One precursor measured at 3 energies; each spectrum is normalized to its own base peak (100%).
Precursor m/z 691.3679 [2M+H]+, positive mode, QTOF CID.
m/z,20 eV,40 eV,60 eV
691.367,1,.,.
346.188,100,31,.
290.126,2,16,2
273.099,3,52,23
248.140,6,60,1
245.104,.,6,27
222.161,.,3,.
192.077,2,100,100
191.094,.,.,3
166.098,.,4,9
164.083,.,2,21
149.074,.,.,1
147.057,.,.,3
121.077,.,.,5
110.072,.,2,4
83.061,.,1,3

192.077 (C9H10N3O2+) becomes the base peak at high energy, while 346.188 (C17H24N5O3+) holds that role at low energy.
1. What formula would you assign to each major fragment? 346.188 C17H24N5O3+, 290.126 C13H16N5O3+, 273.099 C13H13N4O3+, 248.140 C13H18N3O2+, 245.104 C12H13N4O2+, 192.077 C9H10N3O2+, 164.083 C8H10N3O+
2. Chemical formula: C17H23N5O3
3. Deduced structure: Cn1cc(C2C(C(=O)NCc3ccno3)CC(=O)N2C(C)(C)C)cn1
